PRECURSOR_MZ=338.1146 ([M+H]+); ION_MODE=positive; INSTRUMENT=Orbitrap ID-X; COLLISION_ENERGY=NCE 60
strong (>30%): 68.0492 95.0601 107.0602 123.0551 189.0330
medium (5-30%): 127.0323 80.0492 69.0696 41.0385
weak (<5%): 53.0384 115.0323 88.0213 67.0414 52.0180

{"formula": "C13H18F3N3O2S", "precursor_ion": "C13H19F3N3O2S+", "fragments": "127.0323 C5H7N2S+; 115.0323 C4H7N2S+; 107.0602 C6H7N2+; 95.0601 C5H7N2+; 80.0492 C5H6N+; 69.0696 C5H9+; 53.0384 C4H5+; 41.0385 C3H5+", "smiles": "O=S(=O)(c1cnc2n1CCC2)N(CC(F)(F)F)C1CCCC1"}
